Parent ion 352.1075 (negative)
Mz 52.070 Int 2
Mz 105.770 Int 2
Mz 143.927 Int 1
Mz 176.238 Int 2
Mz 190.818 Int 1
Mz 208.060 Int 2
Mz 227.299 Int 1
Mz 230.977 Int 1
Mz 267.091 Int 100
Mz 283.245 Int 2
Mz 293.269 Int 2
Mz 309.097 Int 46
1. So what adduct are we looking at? [M-H]-
2. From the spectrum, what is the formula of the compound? C16H20ClN3O4
3. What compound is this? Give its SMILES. CC(=O)N1CC(O)CC1C(=O)NC(C)(C(N)=O)c1cccc(Cl)c1
4. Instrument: Bruker timsTOF Pro 2
5. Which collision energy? 20 eV
6. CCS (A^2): 190.6
